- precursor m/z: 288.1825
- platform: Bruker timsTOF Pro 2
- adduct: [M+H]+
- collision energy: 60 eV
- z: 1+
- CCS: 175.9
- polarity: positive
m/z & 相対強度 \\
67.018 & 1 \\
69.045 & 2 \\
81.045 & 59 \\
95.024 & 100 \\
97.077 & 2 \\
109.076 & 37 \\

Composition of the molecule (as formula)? C15H21N5O
IHD? 8
Give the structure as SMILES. CCn1ccnc1CNC(=O)c1ccnn1C1CCCC1
What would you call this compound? 1-cyclopentyl-N-[(1-ethyl-1H-imidazol-2-yl)methyl]-1H-pyrazole-5-carboxamide
